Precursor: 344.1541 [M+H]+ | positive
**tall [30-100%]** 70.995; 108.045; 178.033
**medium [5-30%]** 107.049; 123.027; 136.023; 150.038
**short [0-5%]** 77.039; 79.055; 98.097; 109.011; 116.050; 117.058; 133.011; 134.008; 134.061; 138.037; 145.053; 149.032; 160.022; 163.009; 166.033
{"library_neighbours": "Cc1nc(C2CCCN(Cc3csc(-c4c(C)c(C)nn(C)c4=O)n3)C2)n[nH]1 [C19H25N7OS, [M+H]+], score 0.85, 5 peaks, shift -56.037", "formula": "C17H21N5OS", "smiles": "c1(CN2CCCC(Cn3cncn3)C2)csc(-c2ccc(C)o2)n1", "instrument": "Bruker timsTOF Pro 2", "collision_energy": "60 eV", "ccs": "178.9"}
